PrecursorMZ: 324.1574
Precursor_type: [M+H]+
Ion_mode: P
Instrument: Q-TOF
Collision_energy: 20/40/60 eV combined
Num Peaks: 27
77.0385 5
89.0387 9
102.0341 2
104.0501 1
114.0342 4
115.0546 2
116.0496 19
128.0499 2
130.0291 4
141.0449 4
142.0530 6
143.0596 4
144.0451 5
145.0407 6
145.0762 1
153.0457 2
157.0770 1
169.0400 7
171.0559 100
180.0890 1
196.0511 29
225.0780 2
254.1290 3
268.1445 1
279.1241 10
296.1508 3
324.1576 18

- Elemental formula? C16H17N7O
- Please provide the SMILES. n1n[nH]c(C2CCCN(C(=O)c3ccnn3-c3ccccc3)C2)n1
- Chemical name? 1-(1-phenyl-1H-pyrazole-5-carbonyl)-3-(1H-1,2,3,4-tetrazol-5-yl)piperidine
